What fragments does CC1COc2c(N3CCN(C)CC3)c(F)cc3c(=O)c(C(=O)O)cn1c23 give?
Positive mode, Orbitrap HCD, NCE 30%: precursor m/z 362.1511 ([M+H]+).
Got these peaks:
{58.065;0.05(C3H8N+) 184.075;0.02 261.103;0.64 316.146;0.06(C17H19FN3O2+) 318.161;1.00(C17H21FN3O2+) 362.150;0.09(C18H21FN3O4+)}
